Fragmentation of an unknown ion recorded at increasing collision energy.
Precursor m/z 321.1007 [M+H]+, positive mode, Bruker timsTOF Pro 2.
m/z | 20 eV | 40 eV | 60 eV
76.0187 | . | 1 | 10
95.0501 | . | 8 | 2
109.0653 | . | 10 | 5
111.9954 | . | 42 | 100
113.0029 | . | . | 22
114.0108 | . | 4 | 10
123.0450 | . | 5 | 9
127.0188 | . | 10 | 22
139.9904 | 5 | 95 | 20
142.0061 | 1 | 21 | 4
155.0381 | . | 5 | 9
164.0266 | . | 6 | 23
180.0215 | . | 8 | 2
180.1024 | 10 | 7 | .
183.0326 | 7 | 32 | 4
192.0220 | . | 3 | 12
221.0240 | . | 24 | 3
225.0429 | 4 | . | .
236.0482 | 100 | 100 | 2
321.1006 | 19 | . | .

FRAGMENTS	192.0220 C10H7ClNO+, 183.0326 C8H8ClN2O+, 180.1024 C10H14NO2+, 142.0061 C6H5ClNO+, 139.9904 C6H3ClNO+, 114.0108 C5H5ClN+, 111.9954 C5H3ClN+, 109.0653 C7H9O+
FORMULA	C16H17ClN2O3
SMILES	CCc1ccc(C2COCCN2C(=O)c2cncc(Cl)c2)o1
